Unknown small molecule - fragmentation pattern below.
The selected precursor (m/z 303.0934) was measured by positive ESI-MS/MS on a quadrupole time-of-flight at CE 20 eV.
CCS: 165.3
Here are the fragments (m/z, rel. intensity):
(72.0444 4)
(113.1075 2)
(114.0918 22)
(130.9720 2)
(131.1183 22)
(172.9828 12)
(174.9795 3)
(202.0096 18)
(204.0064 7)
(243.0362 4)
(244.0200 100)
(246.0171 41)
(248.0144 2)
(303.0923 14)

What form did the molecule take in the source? [M+H]+
Suggest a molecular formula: C13H19ClN2O2S
SMILES: C(C)(C)NC(=O)CCNC(=O)CCc1cc(Cl)cs1
